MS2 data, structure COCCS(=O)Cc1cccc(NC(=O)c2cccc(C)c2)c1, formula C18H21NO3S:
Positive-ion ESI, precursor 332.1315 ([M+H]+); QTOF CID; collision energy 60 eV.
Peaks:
- abundant: 132.045 [C8H6NO+],91.055 [C7H7+],119.050 [C8H7O+],77.039 [C6H5+]
- less abundant: 104.050 [C7H6N+],208.076 [C14H10NO+],190.065 [C14H8N+],191.073,165.070,90.047 [C7H6+],180.082 [C13H10N+],209.083 [C14H11NO+],223.099 [C15H13NO+],78.034,181.088,179.085
